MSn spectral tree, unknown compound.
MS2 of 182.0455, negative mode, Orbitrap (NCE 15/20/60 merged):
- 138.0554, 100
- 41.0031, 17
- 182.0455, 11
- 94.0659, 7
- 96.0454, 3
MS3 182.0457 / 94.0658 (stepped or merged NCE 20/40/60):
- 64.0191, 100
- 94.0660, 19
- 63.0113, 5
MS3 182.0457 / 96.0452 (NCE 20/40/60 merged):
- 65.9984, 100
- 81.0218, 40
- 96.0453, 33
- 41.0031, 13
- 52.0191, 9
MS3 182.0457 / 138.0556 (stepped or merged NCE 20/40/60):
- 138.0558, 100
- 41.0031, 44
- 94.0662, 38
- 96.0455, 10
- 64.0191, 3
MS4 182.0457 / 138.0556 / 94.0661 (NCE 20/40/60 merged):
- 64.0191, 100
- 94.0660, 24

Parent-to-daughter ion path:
C8H8NO4-, minus C2O4 gives C6H8N-
C8H8NO4-, minus C3H2O3 gives C5H6NO-
C8H8NO4-, minus CO2 gives C7H8NO2-, minus CO2 gives C6H8N-
adduct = [M-H]-
formula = C8H9NO4
smiles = Cc1cc(O)cc(=O)n1CC(=O)O
